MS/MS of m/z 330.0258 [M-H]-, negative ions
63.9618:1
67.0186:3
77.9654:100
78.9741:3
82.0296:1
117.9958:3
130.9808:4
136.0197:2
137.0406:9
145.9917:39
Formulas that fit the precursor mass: C13H11F2NO5S (+1.4 ppm), C10H11Cl2N7O2 (-6.2 ppm), C11H5N7O6 (+8.9 ppm); 88 CHNOPSFCl formulas within 10 ppm
Determine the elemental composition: C13H11F2NO5S
Connectivity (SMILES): C(CC(=O)O)(NS(=O)(=O)c1ccoc1)c1ccc(F)cc1F
Instrument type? Bruker timsTOF Pro 2
Energy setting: 60 eV
Collision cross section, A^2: 164.4
